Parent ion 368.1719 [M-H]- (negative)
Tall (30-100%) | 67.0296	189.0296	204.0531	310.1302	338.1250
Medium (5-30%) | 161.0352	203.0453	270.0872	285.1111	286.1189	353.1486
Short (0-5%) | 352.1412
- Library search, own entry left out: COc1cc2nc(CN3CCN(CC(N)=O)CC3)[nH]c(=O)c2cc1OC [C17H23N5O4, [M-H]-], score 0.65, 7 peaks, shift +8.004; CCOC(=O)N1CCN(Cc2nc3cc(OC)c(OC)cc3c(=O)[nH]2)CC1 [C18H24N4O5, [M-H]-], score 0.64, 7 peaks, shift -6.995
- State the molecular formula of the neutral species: C19H23N5O3
- Major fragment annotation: 353.1486 C18H19N5O3-, 338.1250 C17H16N5O3-, 310.1302 C16H16N5O2-, 286.1189 C15H16N3O3-, 285.1111 C15H15N3O3-, 203.0453 C10H7N2O3-, 189.0296 C9H5N2O3-, 67.0296 C3H3N2-
- Can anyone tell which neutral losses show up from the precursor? CH3 (a methyl radical) to 353.1486
- Identify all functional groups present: methoxy; tertiary amine; benzene ring; piperidine; imidazole; pyrimidine
- Top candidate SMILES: c1cncn1C1CCCN(Cc2nc3cc(OC)c(OC)cc3c(=O)[nH]2)C1
- Instrument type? Orbitrap ID-X
- CE: 45% (normalized)
